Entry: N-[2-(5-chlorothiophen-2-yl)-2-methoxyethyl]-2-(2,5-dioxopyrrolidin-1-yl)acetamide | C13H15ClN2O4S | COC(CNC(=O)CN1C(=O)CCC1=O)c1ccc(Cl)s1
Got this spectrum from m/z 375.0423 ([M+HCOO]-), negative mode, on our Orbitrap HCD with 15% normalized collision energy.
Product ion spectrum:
(329.0379, 94.1)
(293.0610, 7.9)
(44.9979, 100.0)
